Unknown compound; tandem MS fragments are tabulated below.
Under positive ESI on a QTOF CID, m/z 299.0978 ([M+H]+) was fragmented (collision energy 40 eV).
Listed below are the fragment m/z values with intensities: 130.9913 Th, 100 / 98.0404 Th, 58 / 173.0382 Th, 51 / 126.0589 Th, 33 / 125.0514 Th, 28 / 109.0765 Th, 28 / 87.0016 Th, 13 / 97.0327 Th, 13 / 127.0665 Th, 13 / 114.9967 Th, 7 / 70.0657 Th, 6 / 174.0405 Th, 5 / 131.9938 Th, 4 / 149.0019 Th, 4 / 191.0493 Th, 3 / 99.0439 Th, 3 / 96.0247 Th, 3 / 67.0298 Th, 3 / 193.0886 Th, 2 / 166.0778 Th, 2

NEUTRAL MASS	298.0900
FRAGMENTS	173.0382 C6H9N2O2S+; 130.9913 C3H3N2O2S+; 127.0665 C6H8FN2+; 125.0514 C6H6FN2+; 109.0765 C6H9N2+; 98.0404 C5H5FN+; 87.0016 C2H3N2S+
FORMULA	C12H15FN4O2S
GROUPS	sulfonamide, pyridine, imidazole, aryl fluoride
NAME	N-(3-fluoropyridin-2-yl)-N-methyl-1-(propan-2-yl)-1H-imidazole-4-sulfonamide
SMILES	CC(C)n1cnc(S(=O)(=O)N(C)c2ncccc2F)c1
